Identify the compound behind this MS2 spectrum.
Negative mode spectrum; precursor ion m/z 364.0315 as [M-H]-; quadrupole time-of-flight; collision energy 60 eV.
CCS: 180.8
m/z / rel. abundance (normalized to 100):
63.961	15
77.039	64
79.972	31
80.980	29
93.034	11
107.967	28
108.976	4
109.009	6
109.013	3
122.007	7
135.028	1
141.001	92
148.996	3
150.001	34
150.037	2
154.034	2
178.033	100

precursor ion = C16H14NO5S2-
formula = C16H15NO5S2
groups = carboxylic acid; amide; benzene ring; pyrrolidine; thiophene
smiles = O=C(O)C1CCCN1C(=O)c1ccc(S(=O)(=O)c2ccccc2)s1
